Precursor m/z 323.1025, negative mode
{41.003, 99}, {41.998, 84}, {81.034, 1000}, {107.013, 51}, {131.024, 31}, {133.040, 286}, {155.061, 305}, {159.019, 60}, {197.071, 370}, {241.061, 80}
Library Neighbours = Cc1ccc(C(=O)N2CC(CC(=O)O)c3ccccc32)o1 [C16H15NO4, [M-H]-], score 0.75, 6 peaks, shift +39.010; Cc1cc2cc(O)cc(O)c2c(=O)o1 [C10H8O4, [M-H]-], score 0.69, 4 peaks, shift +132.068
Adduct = [M-H]-
Neutral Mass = 324.1110
Formula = C18H16N2O4
Fragments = 197.071 C12H9N2O-, 155.061 C10H7N2-, 81.034 C5H5O-
Diagnostic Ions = 41.998 = cyanate
Rdbe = 12
Smiles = c1ccc(NC(=O)c2ccc(C)o2)c(NC(=O)c2ccc(C)o2)c1
Name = 5-methyl-N-{2-[(5-methyl-2-furoyl)amino]phenyl}-2-furamide
Instrument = Orbitrap ID-X
Collision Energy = 60% (normalized)
